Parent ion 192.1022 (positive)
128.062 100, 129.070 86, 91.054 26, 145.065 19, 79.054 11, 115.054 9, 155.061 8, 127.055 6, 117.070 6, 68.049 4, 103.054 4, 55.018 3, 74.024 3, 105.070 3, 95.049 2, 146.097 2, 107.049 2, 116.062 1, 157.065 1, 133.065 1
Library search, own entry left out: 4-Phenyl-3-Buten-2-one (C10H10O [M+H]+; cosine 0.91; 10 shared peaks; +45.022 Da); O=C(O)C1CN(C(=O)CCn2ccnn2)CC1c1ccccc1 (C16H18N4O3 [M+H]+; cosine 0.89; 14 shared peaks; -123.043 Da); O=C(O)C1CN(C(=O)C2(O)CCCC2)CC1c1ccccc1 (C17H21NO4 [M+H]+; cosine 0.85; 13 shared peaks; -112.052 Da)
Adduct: [M+H]+
Which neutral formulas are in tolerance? C11H13NO2 (+1.5 ppm), C8H14FNO3 (-4.4 ppm)
Anyone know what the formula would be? C11H13NO2
Note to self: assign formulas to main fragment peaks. 145.065 C10H9O+, 129.070 C10H9+, 128.062 C10H8+, 127.055 C10H7+, 117.070 C9H9+, 115.054 C9H7+, 91.054 C7H7+, 79.054 C6H7+
Groups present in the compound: carboxylic acid, secondary amine, benzene ring, pyrrolidine
Structure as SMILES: O=C(O)C1CCC(c2ccccc2)N1
Chemical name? (2R,5R)-5-Phenylpyrrolidine-2-carboxylic acid
Which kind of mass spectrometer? Orbitrap ID-X
Energy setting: NCE 60
